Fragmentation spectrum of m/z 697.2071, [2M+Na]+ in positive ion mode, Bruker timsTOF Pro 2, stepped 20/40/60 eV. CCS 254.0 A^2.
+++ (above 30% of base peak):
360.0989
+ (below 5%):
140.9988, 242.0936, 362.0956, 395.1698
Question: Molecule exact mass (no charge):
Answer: 337.1096
Question: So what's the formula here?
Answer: C15H19N3O4S
Question: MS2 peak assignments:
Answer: 360.0989 C15H19N3NaO4S+
Question: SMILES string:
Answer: Cc1c(C(=O)NCCc2ccco2)cnn1C1CCS(=O)(=O)C1
